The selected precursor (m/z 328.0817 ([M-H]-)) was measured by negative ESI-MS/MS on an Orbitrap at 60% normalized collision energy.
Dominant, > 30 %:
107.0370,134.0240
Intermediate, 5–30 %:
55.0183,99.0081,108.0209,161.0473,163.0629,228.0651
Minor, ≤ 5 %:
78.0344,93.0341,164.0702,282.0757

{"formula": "C17H15NO6", "smiles": "O=C(O)CCC(=O)Nc1ccc(Oc2ccc3c(c2)OCO3)cc1"}
